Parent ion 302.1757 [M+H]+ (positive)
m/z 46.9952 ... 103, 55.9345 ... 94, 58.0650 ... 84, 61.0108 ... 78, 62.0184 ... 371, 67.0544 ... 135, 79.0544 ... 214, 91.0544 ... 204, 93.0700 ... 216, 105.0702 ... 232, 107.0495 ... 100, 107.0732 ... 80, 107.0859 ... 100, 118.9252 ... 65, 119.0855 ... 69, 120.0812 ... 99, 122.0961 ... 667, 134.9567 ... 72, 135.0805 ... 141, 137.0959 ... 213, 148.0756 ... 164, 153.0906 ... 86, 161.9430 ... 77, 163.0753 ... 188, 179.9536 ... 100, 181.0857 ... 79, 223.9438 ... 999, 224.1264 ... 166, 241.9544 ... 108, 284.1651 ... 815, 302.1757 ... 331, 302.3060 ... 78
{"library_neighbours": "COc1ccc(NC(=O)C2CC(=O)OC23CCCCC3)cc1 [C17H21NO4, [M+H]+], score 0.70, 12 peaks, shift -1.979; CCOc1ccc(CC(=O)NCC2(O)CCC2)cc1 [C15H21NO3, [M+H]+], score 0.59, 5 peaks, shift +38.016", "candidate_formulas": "C10H25ClFN5O2 (+1.1 ppm), C9H25FN5O3P (+1.7 ppm), C18H23NO3 (+2.1 ppm); 10 CHNOPSFCl formulas within 5 ppm", "formula": "C18H23NO3", "precursor_ion": "C18H24NO3+", "smiles": "Cc1ccc(C)c(NC(=O)C2CC(=O)OC23CCCCC3)c1", "instrument": "Orbitrap ID-X", "collision_energy": "NCE 15/20/60 merged"}
